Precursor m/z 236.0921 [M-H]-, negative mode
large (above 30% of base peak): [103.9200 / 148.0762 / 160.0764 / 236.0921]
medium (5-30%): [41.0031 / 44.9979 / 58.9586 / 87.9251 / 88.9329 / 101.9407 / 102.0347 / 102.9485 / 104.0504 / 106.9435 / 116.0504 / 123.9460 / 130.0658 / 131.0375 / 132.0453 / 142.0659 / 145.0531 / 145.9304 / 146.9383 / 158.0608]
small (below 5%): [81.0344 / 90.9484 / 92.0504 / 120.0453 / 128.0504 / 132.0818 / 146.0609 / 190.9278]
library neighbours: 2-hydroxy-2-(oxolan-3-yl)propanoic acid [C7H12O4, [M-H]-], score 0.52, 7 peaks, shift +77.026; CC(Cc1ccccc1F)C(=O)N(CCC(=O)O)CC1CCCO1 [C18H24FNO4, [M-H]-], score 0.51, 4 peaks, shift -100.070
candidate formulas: C6H16N5O3P (+1.3 ppm), C10H17F2NOS (-2.2 ppm), C13H16FNS (+2.6 ppm), C12H15NO4 (-3.1 ppm); 5 CHNOPSFCl formulas within 5 ppm
formula: C12H15NO4
rdbe: 6
groups: carboxylic acid, methoxy, pyridine
smiles: c1(C(=O)O)ccc(C2(OC)CCOCC2)nc1
instrument: Orbitrap ID-X, MSn scans merged into one pseudo-MS2
collision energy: stepped or merged NCE 20/30/40/60
